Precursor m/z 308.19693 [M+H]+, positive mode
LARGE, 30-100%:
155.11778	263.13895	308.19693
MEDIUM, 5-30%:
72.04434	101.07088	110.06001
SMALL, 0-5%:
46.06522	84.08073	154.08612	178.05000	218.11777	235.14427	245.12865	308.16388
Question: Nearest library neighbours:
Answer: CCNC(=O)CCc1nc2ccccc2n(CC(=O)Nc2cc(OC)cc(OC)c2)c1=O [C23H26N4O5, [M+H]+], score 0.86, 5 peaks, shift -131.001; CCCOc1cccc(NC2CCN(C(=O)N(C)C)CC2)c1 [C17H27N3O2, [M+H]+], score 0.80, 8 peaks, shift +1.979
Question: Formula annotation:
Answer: C16H25N3O3
Question: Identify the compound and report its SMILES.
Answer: COc1cc(NC2CCCN(C(=O)N(C)C)C2)cc(OC)c1
Question: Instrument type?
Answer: Orbitrap ID-X
Question: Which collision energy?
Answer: NCE 20
